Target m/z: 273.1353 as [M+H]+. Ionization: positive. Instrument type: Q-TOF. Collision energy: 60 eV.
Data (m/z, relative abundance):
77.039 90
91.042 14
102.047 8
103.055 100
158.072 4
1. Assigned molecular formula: C14H16N4O2
2. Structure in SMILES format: O=C(O)C1CCCN1Cc1cnn(-c2ccccc2)n1
3. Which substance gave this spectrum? 1-[(2-phenyl-2H-1,2,3-triazol-4-yl)methyl]pyrrolidine-2-carboxylic acid
